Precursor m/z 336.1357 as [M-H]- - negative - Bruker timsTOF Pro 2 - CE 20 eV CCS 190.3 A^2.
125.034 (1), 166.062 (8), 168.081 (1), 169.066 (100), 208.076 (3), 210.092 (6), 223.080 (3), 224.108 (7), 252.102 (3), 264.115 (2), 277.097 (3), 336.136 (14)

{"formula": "C19H19N3O3", "fragments": "224.108 C15H14NO-, 210.092 C14H12NO-, 208.076 C14H10NO-, 169.066 C12H9O-, 166.062 C7H8N3O2-", "smiles": "Cc1noc(CNC(=O)C(C)Oc2ccc(-c3ccccc3)cc2)n1"}
